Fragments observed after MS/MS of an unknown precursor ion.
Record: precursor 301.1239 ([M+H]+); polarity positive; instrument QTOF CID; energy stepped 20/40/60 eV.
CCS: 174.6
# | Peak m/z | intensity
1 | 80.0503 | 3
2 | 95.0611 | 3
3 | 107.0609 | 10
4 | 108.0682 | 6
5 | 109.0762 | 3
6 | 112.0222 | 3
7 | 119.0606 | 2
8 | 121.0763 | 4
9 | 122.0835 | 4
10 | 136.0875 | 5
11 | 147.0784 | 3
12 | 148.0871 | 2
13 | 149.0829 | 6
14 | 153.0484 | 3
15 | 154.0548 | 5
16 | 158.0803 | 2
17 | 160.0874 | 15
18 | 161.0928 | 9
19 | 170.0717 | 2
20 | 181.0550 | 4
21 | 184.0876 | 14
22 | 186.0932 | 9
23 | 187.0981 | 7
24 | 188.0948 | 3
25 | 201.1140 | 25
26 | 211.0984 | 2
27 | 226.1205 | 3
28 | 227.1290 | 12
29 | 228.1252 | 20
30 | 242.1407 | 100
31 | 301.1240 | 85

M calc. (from [M+H]+): 301.1239 - 1.0073 = 300.1166 Da
Mass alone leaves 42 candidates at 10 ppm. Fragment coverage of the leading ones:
C11H17FN6OS -0.8 ppm, 89%
C14H16N6S +3.0 ppm, 96%
C13H20N2O4S +7.5 ppm, 95%
Since C14H16N6S explains more fragment intensity than any rival, it was chosen (+3.0 ppm, RDBE 10).
Subformula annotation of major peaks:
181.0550 C7H9N4S+, loss of C7H8N2
154.0548 C7H10N2S+, loss of C7H7N4
149.0829 C7H9N4+, loss of C7H8N2S
122.0835 C7H10N2+, loss of C7H7N4S
121.0763 C7H9N2+, loss of C7H8N4S
108.0682 C6H8N2+, loss of C8H9N4S
107.0609 C6H7N2+, loss of C8H10N4S
Annotation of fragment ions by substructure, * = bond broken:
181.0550 *Sc1nc2nc(C)cc(C)n2n1
154.0548 *Sc1nc(C)nc(C)c1C
149.0829 *c1nc2nc(C)cc(C)n2n1
122.0835 *c1nc(C)nc(C)c1C
The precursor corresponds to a C14H16N6S species with structure Cc1cc(C)n2nc(Sc3nc(C)nc(C)c3C)nc2n1.
